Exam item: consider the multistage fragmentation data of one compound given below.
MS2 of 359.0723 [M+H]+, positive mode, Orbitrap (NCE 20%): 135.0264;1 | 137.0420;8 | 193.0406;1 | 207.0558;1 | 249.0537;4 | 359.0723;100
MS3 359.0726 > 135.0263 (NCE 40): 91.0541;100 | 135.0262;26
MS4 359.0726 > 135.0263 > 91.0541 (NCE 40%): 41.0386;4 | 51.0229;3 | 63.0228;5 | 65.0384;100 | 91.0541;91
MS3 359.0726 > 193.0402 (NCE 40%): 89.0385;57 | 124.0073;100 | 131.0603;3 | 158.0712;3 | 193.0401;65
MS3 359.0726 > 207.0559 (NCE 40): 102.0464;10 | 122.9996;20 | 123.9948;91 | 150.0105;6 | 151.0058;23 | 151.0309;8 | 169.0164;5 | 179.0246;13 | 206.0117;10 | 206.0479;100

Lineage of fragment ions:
C17H16ClN4OS+ -(C9H9ClN4O)-> C8H7S+ -(CS)-> C7H7+
Formula: C17H15ClN4OS
Smiles: O=C(NCCSc1ccccc1)c1cc(-n2cnnc2)ccc1Cl
